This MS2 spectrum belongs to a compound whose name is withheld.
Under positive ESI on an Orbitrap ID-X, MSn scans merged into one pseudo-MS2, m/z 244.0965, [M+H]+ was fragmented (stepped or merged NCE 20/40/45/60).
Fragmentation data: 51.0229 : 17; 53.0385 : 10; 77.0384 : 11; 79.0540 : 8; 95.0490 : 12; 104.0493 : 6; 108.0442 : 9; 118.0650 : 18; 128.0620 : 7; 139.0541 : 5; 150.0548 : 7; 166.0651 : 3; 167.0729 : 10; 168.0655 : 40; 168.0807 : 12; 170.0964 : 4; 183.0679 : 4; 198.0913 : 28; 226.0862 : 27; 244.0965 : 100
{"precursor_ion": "C14H14NO3+", "fragments": "226.0862 C14H12NO2+, 198.0913 C13H12NO+, 168.0807 C12H10N+, 168.0655 C8H10NO3+, 77.0384 C6H5+", "neutral_losses": "H2O (water) to 226.0862; CH2O2 (formic acid (or H2O + CO)) to 198.0913", "formula": "C14H13NO3", "groups": "carboxylic acid; benzene ring; pyridine", "name": "2,4-dimethyl-6-oxo-1-phenyl-1,6-dihydropyridine-3-carboxylic acid", "smiles": "c1ccccc1-n1c(C)c(C(=O)O)c(C)cc1=O"}
